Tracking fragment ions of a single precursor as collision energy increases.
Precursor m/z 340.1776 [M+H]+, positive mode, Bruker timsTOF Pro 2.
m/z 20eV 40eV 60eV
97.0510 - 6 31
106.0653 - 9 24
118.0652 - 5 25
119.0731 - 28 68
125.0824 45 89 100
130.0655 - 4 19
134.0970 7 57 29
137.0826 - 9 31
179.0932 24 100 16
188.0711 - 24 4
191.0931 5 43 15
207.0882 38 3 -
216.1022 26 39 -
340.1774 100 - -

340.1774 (C18H22N5O2+) dominates at low energy and 125.0824 (C5H9N4+) at high energy.
Formula: C18H21N5O2
Name: 1-(2-ethylphenyl)-4-{4H,5H,6H,7H-[1,2,4]triazolo[1,5-a]pyrimidine-4-carbonyl}pyrrolidin-2-one
Smiles: CCc1ccccc1N1CC(C(=O)N2CCCn3ncnc32)CC1=O
